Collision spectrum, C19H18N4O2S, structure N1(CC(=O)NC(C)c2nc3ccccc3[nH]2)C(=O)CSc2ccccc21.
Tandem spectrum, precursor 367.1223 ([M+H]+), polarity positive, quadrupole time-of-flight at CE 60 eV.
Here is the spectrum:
> 30 %: 92.050 [C6H6N+] 117.058 [C8H7N+] 145.077 [C9H9N2+] 150.038 [C8H8NS+] | 5–30 %: 109.011 [C6H5S+] 119.061 [C7H7N2+] | ≤ 5 %: 106.065 [C7H8N+] 116.050 [C8H6N+] 152.034
CCS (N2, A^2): 184.2
